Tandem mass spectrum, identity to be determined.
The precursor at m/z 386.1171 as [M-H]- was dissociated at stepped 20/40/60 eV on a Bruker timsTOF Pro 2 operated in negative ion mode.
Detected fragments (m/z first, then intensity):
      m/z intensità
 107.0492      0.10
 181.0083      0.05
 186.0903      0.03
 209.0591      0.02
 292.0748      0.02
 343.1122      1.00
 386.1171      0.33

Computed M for [M-H]-: 386.1171 + 1.0073 = 387.1244
Taking C19H21N3O4S from the 127 candidates at 10 ppm (-2.3 ppm error, RDBE 11).
Can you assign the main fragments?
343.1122 C18H19N2O3S-, loss of isocyanic acid (CHNO)
181.0083 C7H5N2O2S-, loss of C12H15NO2
107.0492 C7H7O-, loss of C12H13N3O3S
Substructure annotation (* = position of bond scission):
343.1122 *C1CC(C)(N(*)Cc2ccc(S(N)(=O)=O)cc2)Oc2cc(C)ccc21
181.0083 *N(*)Cc1ccc(S(N)(=O)=O)cc1
107.0492 *Oc1cc(C)ccc1*
The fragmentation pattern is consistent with c1(CN2C(=O)NC3CC2(C)Oc2cc(C)ccc23)ccc(S(N)(=O)=O)cc1, formula C19H21N3O4S.
